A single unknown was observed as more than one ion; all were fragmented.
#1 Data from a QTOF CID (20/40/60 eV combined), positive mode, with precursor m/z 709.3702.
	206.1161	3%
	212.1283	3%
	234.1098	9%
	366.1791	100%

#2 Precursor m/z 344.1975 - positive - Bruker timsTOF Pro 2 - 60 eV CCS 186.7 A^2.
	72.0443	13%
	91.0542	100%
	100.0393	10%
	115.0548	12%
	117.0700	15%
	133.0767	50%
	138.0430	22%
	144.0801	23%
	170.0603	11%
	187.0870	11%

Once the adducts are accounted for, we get 343.1905 from 709.3702 as [2M+Na]+, 343.1902 from 344.1975 as [M+H]+.
Give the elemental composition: C19H25N3O3. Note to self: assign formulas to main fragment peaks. from the [M+H]+ precursor, 187.0870 C11H11N2O+, 170.0603 C11H8NO+, 133.0767 C8H9N2+, 91.0542 C7H7+, 72.0443 C3H6NO+. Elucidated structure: C(=O)(CCc1nc(-c2ccc(C)cc2)no1)N(CC)CC1CCOC1.
